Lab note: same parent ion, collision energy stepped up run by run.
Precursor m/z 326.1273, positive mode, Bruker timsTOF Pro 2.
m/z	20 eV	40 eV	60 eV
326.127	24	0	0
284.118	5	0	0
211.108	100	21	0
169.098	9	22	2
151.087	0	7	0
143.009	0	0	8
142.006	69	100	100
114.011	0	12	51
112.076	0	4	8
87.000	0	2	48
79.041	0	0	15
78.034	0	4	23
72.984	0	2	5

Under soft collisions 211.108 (C10H15N2O3+) leads; under hard collisions 142.006 (C6H5ClNO+) leads.
Adduct	[M+H]+
Formula	C15H20ClN3O3
Smiles	CC(=O)N1CCOC2CCN(C(=O)c3cc(Cl)cn3C)CC21
Name	1-[6-(4-chloro-1-methyl-1H-pyrrole-2-carbonyl)-octahydro-2H-pyrido[4,3-b][1,4]oxazin-4-yl]ethan-1-one
